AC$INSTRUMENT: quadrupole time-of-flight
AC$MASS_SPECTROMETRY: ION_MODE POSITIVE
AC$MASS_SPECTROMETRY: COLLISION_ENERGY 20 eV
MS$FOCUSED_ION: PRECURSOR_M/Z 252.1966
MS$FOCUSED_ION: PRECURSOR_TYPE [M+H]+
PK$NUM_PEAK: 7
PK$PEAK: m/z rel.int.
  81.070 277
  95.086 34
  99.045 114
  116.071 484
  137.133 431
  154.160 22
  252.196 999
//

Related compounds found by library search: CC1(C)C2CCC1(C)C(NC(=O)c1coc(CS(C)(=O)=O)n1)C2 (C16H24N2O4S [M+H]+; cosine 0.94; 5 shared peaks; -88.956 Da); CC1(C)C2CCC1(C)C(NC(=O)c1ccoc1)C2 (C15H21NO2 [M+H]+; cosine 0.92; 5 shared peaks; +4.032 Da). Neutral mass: 251.1885. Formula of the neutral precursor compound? C15H25NO2. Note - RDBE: 4. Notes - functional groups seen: amide. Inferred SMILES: CC1(C)C2CCC1(C)C(NC(=O)C1CCOC1)C2.
